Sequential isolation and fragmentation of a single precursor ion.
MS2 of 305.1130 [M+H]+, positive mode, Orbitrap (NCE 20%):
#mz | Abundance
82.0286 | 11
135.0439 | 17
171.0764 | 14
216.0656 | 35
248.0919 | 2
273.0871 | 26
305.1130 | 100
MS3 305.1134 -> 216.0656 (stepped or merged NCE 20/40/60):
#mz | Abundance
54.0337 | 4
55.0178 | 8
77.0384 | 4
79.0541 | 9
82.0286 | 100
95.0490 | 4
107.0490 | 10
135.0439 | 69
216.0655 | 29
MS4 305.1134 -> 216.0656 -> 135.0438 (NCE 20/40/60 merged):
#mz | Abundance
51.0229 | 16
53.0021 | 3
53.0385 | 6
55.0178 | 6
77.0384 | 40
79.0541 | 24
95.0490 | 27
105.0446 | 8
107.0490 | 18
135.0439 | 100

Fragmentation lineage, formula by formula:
C15H17N2O5+ -(C3H7NO2)-> C12H10NO3+ -(C4H3NO)-> C8H7O2+
{"formula": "C15H16N2O5", "smiles": "COC(=O)c1cc(C)ccc1Oc1cc(=O)n(C)c(=O)n1C"}
